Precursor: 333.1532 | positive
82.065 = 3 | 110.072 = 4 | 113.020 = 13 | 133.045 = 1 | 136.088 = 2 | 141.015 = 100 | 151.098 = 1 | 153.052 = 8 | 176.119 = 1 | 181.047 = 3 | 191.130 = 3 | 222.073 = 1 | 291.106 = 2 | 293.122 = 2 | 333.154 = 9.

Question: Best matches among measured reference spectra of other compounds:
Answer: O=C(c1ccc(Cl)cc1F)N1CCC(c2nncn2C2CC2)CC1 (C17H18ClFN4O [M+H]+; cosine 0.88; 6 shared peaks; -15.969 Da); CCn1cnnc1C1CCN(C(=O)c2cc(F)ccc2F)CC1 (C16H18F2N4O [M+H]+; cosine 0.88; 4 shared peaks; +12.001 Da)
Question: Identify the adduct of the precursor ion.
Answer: [M+H]+
Question: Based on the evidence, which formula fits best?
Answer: C17H18F2N4O
Question: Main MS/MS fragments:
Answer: 181.047 C10H7F2O+; 141.015 C7H3F2O+; 113.020 C6H3F2+
Question: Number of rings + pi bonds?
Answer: 10
Question: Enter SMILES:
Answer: O=C(c1cc(F)cc(F)c1)N1CCC(c2nncn2C2CC2)CC1
Question: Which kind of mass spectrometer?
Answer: Bruker timsTOF Pro 2
Question: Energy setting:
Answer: 40 eV
Question: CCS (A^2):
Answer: 176.2
